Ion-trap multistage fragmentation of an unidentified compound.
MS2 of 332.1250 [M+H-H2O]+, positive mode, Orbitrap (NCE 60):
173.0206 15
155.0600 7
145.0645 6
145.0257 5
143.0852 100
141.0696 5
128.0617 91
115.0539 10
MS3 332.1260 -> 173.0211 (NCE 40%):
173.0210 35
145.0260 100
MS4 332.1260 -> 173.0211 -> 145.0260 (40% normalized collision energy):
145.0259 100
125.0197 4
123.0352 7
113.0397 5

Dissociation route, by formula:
C19H17F3NO+ -(C11H13N)-> C8H4F3O+ -(CO)-> C7H4F3+
FORMULA: C19H18F3NO2
SMILES: O=C(NCC1(O)CCc2ccccc2C1)c1ccccc1C(F)(F)F
